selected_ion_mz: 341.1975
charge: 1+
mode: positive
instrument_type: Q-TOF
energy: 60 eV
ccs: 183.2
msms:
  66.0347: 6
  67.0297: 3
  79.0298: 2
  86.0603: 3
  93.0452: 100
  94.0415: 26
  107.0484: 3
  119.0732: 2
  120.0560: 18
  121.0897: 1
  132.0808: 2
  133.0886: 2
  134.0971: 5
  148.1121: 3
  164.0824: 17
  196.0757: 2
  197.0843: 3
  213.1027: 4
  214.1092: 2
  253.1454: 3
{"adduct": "[M+H]+", "formula": "C19H24N4O2", "smiles": "CC(C)c1cccc(N(C)C(=O)c2ccnc(N3CCOCC3)n2)c1", "name": "N-methyl-2-(morpholin-4-yl)-N-[3-(propan-2-yl)phenyl]pyrimidine-4-carboxamide"}
